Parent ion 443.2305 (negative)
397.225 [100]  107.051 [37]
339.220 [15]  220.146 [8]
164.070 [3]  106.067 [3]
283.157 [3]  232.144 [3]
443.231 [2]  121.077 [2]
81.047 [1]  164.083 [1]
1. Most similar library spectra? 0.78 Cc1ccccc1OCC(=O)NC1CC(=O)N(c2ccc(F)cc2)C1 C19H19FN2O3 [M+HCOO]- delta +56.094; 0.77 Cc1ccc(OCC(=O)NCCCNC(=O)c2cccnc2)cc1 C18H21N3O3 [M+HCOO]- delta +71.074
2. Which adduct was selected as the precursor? [M+HCOO]-
3. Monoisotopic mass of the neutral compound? 398.2318
4. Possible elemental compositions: C13H32FN8O3P (+1.0 ppm), C22H30N4O3 (+1.3 ppm), C21H35ClN2O3 (-3.3 ppm), C16H32F2N4O5 (-4.5 ppm), C19H32ClFN6 (-9.6 ppm); 58 CHNOPSFCl formulas within 10 ppm
5. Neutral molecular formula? C22H30N4O3
6. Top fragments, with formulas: 397.225 C22H29N4O3-, 339.220 C20H27N4O-, 220.146 C12H18N3O-, 107.051 C7H7O-
7. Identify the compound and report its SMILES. Cc1ccccc1OCC(=O)NCC1CC(=O)N(C(C)(C)C)C1c1cnn(C)c1
8. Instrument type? Bruker timsTOF Pro 2
9. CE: 20/40/60 eV combined
10. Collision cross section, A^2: 202.9
